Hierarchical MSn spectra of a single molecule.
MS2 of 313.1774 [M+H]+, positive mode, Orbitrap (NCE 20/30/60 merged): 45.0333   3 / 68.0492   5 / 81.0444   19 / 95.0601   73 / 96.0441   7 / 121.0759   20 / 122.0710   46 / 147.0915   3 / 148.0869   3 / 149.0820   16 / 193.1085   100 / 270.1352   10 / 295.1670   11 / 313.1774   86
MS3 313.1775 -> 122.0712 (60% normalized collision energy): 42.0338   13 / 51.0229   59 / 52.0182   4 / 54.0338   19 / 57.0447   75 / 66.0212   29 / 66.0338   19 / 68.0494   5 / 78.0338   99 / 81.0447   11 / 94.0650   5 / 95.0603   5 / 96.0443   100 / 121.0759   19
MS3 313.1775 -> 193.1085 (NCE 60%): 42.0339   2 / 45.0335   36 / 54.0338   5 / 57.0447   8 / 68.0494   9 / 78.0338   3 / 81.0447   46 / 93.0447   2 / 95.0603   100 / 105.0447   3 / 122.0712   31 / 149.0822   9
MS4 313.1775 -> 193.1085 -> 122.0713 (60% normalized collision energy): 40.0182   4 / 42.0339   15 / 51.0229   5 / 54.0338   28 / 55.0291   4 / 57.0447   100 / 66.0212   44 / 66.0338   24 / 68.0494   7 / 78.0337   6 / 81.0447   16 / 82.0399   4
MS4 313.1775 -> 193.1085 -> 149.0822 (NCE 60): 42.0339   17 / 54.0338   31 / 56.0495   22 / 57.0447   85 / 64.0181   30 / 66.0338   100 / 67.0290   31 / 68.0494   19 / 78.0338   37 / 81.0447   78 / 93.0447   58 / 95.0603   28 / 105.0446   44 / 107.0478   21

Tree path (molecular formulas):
C16H21N6O+ -(C10H13N3O)-> C6H8N3+
C16H21N6O+ -(C7H8N2)-> C9H13N4O+ -(C3H5NO)-> C6H8N3+
C16H21N6O+ -(C7H8N2)-> C9H13N4O+ -(C2H4O)-> C7H9N4+
Question: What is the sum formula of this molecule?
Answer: C16H20N6O
Question: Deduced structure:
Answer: CNc1nc(C)cc(C(=O)N2CCN(c3ccccn3)CC2)n1
